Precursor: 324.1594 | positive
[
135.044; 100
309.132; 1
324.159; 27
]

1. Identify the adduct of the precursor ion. [M+H]+
2. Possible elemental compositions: C20H21NO3 (-0.1 ppm), C18H23F2NS (+0.6 ppm), C8H21F4N7S (+1.8 ppm), C15H24F3NOS (-2.9 ppm), C14H27Cl2N3O (-3.1 ppm); 18 CHNOPSFCl formulas within 5 ppm
3. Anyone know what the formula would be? C20H21NO3
4. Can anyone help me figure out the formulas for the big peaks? 135.044 C8H7O2+
5. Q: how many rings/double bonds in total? 11
6. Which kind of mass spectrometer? Orbitrap ID-X
7. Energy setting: 20% (normalized)
